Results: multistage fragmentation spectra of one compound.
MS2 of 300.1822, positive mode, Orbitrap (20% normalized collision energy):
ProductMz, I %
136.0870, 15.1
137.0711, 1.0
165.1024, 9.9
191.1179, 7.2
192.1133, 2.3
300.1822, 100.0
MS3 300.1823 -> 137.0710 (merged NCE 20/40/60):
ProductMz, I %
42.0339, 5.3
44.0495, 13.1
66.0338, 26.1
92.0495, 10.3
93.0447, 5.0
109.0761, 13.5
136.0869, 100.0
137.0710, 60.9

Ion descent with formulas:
C16H22N5O+ -(C9H13N3)-> C7H9N2O+
Which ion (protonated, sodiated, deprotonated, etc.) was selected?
[M+H]+
Deduce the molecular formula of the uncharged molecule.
C16H21N5O
What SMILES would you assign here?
CCOc1cccnc1N1CCN(c2cc(C)ncn2)CC1
